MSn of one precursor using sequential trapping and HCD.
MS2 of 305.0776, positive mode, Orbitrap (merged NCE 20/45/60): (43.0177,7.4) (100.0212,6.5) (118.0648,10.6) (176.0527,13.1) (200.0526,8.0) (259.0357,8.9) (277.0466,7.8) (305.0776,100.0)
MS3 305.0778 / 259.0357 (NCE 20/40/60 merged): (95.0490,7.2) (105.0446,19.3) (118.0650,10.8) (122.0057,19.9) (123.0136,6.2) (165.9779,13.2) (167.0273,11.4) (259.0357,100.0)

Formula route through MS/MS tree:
C15H17N2OS2+, minus C2H6O gives C13H11N2S2+
Question: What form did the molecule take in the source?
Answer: [M+H]+
Question: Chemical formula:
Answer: C15H16N2OS2
Question: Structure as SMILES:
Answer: CCSc1nc(=S)n(-c2ccccc2)c(C)c1C(C)=O
